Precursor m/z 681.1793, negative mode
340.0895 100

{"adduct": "[2M-H]-", "formula": "C16H15N5O2S", "precursor_ion": "C32H29N10O4S2-", "instrument": "Bruker timsTOF Pro 2", "collision_energy": "20 eV", "ccs": "255.9"}
